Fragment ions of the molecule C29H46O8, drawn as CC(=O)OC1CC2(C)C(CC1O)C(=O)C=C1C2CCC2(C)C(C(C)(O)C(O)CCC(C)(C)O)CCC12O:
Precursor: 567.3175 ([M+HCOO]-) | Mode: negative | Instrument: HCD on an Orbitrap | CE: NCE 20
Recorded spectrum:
strong (>30%): 567.3174 521.3118 [C29H45O8-] 461.2905 [C27H41O6-] 159.1017 44.9976 [CHO2-]
medium (5-30%): 361.2004 [C21H29O5-] 59.0132 [C2H3O2-]
weak (<5%): 521.2209 479.3014 [C27H43O7-]
